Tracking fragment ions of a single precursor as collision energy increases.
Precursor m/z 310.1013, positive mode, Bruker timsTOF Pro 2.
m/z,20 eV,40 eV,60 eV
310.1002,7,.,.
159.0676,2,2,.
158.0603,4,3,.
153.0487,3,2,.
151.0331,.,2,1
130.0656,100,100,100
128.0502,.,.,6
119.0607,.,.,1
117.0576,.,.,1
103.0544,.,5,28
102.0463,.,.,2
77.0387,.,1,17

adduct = [M+H]+
fragments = 130.0656 C9H8N+, 77.0387 C6H5+
formula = C17H15N3OS
smiles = Cc1sc(NC(=O)Cc2c[nH]c3ccccc23)c(C#N)c1C
